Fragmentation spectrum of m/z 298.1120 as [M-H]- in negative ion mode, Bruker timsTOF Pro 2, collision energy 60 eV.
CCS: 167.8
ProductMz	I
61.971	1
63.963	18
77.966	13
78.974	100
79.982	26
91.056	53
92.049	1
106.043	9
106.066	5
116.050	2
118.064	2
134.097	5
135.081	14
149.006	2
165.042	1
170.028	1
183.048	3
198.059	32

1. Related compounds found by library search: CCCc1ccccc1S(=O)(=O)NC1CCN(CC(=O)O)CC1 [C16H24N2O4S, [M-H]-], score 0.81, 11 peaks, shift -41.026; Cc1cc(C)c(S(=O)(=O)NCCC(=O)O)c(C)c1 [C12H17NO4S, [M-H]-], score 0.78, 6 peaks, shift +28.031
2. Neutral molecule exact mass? 299.1191
3. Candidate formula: C14H21NO4S
4. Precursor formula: C14H20NO4S-
5. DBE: 5
6. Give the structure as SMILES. CCCc1ccccc1S(=O)(=O)NC(C(=O)O)C(C)C
